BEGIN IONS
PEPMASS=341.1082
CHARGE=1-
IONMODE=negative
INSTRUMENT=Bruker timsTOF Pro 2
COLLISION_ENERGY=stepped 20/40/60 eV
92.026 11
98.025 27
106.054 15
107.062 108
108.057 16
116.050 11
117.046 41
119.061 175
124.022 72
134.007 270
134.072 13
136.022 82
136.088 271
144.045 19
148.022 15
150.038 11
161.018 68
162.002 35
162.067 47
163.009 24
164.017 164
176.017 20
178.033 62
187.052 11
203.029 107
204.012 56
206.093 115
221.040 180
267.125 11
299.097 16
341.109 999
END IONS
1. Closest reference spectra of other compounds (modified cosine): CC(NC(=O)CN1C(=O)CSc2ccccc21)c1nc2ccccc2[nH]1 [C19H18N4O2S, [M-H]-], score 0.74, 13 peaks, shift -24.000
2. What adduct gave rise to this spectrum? [M-H]-
3. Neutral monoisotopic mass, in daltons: 342.1150
4. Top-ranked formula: C17H18N4O2S
5. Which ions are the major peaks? 221.040 C10H9N2O2S-, 136.088 C7H10N3-, 134.007 C7H4NS-
6. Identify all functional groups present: amide; lactam; thioether; benzene ring; pyrrolidine; imidazole
7. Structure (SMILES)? O=C1CSc2ccccc2N1CC(=O)N1CCCC1c1ncc[nH]1
